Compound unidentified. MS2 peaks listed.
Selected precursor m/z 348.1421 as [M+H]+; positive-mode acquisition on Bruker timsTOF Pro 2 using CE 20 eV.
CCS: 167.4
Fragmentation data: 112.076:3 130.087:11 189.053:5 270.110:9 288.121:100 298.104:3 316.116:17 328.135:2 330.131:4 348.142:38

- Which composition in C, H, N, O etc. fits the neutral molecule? C16H20F3NO4
- Candidate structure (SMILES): COC(C(=O)N1CCC(O)(CO)CC1)c1ccccc1C(F)(F)F
